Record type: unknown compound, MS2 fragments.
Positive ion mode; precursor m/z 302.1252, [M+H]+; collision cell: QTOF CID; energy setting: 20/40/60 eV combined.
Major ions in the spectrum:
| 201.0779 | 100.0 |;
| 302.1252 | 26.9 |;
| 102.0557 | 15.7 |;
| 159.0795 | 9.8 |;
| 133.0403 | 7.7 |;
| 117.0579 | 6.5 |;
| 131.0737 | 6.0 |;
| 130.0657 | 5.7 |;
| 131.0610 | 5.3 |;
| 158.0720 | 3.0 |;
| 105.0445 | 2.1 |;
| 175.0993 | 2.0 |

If [M+H]+ is correct, the neutral compound is 302.1252 - 1.0073 = 301.1179 Da.
10 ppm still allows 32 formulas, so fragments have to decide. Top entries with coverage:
C14H15N5O3 +1.4 ppm, 97%
C10H20FNO8 +2.1 ppm, 71%
C14H23NO2S2 +3.0 ppm, 78%
C9H15F4N5O2 +5.8 ppm, 84%
C9H21F2N5S2 -9.0 ppm, 69%
Consensus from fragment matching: C14H15N5O3 (+1.4 ppm error, RDBE 10).
Interpretation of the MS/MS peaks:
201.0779 C10H9N4O+, loss of C4H7NO2
133.0403 C7H5N2O+, loss of C7H11N3O2
102.0557 C4H8NO2+, loss of C10H8N4O
Rough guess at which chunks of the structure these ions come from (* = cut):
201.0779 *C(=O)NCc1ccnc(-n2cccn2)c1
133.0403 *C(=O)NCc1ccnc(*)c1
102.0557 *N1CC(C(=O)O)C1
Verdict: O=C(O)C1CN(C(=O)NCc2ccnc(-n3cccn3)c2)C1 (formula C14H15N5O3).
